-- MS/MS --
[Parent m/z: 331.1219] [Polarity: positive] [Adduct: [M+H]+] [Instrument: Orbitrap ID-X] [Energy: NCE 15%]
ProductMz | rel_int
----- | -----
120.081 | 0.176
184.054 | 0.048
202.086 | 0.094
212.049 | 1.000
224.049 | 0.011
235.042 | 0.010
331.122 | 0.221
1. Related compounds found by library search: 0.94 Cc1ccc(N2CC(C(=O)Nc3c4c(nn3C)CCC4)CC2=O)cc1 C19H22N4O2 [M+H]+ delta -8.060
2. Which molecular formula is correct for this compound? C16H18N4O2S
3. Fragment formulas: 212.049 C8H10N3O2S+, 202.086 C12H12NO2+, 184.054 C7H10N3OS+, 120.081 C8H10N+
4. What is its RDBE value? 10
5. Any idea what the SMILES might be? N1(c2cccc(C)c2)CC(C(=O)Nc2nnc(CC)s2)CC1=O
